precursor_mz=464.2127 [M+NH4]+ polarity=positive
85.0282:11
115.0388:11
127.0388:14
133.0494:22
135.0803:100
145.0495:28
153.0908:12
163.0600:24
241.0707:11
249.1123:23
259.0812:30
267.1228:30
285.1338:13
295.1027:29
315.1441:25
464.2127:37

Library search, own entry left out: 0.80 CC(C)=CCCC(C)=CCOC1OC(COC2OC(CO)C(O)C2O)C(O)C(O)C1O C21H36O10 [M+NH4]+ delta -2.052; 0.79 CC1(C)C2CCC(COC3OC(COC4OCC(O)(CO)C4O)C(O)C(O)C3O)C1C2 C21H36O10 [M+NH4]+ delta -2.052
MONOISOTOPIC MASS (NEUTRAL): 446.1788
Empirical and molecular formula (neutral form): C20H30O11
Which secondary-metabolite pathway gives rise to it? Shikimates and Phenylpropanoids > Phenylethanoids (C6-C2) > Phenylethanoids
Which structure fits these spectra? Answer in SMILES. COc1ccc(CCOC2OC(COC3OCC(O)C(O)C3O)C(O)C(O)C2O)cc1
What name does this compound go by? 2-(4-methoxyphenyl)ethyl 6-O-a-L-arabinopyranosyl-b-D-glucopyranoside
Which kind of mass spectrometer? Orbitrap ID-X
Collision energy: NCE 15
